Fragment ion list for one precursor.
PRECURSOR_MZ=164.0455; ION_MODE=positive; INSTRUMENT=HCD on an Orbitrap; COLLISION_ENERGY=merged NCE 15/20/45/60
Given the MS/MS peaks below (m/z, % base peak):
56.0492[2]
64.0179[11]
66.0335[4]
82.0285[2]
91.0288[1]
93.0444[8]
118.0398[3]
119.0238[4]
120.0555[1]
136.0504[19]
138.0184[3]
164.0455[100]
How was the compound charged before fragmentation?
[M+H]+
Predicted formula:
C7H5N3O2
Structure, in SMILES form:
O=C(O)c1ccc2nncn2c1
Molecule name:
[1,2,4]triazolo[4,3-a]pyridine-6-carboxylic acid
